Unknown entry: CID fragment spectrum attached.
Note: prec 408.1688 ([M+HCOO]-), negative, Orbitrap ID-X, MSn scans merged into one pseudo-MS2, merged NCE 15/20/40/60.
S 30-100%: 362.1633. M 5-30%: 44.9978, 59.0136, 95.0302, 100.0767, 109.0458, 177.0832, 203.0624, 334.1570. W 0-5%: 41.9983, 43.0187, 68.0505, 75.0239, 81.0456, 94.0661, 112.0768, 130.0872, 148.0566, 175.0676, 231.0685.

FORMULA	C17H22FN5O3
SMILES	Cc1c(NC(=O)N2CC(C)OC(CO)C2)nnn1Cc1cccc(F)c1
